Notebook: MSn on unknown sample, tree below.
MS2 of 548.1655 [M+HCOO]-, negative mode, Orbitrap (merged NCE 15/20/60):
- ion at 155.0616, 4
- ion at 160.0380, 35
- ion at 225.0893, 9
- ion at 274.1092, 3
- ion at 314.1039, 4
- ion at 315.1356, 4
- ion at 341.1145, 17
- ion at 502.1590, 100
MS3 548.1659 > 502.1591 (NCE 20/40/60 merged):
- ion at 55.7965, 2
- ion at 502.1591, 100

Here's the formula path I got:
C27H21F3N7O3- -(CH2O2)-> C26H19F3N7O-
{"formula": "C26H20F3N7O", "class": "Anilides", "name": "NVP-BHG712", "smiles": "Cc1ccc(C(=O)Nc2cccc(C(F)(F)F)c2)cc1Nc1nc(-c2cccnc2)nc2c1cnn2C"}
